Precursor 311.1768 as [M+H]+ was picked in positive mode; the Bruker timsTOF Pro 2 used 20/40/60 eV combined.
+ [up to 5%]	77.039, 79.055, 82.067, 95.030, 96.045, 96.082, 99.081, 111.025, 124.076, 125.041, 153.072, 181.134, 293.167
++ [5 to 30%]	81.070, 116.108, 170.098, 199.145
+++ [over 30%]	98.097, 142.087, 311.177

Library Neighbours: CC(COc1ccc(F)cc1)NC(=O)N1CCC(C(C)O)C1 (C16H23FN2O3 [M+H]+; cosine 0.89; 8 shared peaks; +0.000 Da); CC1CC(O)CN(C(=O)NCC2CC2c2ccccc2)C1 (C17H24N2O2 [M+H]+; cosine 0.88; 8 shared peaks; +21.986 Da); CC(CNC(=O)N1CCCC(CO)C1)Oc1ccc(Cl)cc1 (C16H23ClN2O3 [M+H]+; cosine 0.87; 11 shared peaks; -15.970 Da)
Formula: C16H23FN2O3
Fragments: 199.145 C10H19N2O2+, 170.098 C9H13FNO+, 142.087 C7H12NO2+, 125.041 C7H6FO+, 116.108 C6H14NO+, 99.081 C6H11O+, 98.097 C6H12N+, 81.070 C6H9+
Groups: alcohol; urea; benzene ring; piperidine; aryl fluoride
Smiles: C1CN(C(=O)NC(C)COc2ccc(F)cc2)CC(O)C1C
Name: N-[1-(4-fluorophenoxy)propan-2-yl]-3-hydroxy-4-methylpiperidine-1-carboxamide
